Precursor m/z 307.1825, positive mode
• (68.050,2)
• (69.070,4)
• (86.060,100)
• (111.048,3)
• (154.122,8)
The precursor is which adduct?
[M+H]+
Formulas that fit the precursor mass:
C17H23FN2O2 (+2.8 ppm), C16H28ClFO2 (-3.1 ppm), C20H22N2O (+6.6 ppm); 19 CHNOPSFCl formulas within 10 ppm
What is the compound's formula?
C17H23FN2O2
Any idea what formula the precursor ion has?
C17H24FN2O2+
What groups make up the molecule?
amide; tertiary amine; benzene ring; morpholine; aryl fluoride
Tentative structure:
Cc1ccc(NC(=O)C2COCCN2C2CCCC2)cc1F
Instrument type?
Bruker timsTOF Pro 2
Collision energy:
60 eV
CCS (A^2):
176.2
